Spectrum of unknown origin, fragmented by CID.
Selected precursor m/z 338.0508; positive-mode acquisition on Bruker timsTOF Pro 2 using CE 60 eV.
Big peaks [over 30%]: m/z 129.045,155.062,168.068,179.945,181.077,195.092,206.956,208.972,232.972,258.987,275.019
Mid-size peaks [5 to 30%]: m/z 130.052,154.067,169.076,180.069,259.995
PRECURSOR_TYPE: [M+H]+. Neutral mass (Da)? 337.0426. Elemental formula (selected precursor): C14H17BrN3O2+. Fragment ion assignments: 275.019 C13H12BrN2+; 258.987 C12H8BrN2+; 208.972 C8H6BrN2+; 206.956 C8H4BrN2+; 195.092 C13H11N2+; 181.077 C12H9N2+; 155.062 C10H7N2+; 129.045 C8H5N2+. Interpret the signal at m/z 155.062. C10H7N2+. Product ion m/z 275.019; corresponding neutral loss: CH5NO2. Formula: C14H16BrN3O2. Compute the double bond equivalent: 8. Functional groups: amide, alcohol, aniline nitrogen, nitrile, benzene ring, piperidine, aryl bromide. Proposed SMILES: N#Cc1ccc(N2CCCC(O)(CC(N)=O)C2)c(Br)c1.
